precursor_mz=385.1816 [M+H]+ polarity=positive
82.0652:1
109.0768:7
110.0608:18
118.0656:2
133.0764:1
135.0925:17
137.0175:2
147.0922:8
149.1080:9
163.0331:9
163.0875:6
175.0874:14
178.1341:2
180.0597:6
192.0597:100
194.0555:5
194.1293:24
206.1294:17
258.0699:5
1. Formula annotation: C19H24N6OS
2. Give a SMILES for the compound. c1cc2c(NCC3CC(=O)N(C)C3c3cnn(C)c3C)nc(CC)nc2s1
3. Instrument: Bruker timsTOF Pro 2
4. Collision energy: 40 eV
5. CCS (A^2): 195.6
